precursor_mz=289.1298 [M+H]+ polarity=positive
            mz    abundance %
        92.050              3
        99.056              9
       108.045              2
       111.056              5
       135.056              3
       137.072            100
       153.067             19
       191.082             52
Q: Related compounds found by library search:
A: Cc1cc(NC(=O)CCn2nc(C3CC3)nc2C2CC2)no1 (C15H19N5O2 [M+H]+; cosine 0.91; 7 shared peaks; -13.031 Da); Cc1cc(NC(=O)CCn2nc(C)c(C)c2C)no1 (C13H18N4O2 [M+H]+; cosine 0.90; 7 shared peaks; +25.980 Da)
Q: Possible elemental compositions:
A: C13H24Cl2F2 (+0.7 ppm), C14H16N4O3 (+1.0 ppm), C9H17ClN8O (+4.0 ppm), C14H16F4N2 (-8.5 ppm); 29 CHNOPSFCl formulas within 10 ppm
Q: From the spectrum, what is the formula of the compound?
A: C14H16N4O3
Q: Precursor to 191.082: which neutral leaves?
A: C4H6N2O
Q: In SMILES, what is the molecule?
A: Cc1cc(NC(=O)CCn2nc3c(cc2=O)CCC3)no1
Q: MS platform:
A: Bruker timsTOF Pro 2
Q: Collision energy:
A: 20/40/60 eV combined
Q: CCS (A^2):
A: 165.3
